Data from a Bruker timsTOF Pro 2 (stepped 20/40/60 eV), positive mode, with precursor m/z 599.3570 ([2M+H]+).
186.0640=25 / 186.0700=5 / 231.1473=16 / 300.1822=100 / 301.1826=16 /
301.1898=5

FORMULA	C16H21N5O
FRAGMENTS	300.1822 C16H22N5O+; 231.1473 C14H19N2O+
SMILES	CC1CN(C)CCN1C(=O)c1ccc(Cn2cncn2)cc1
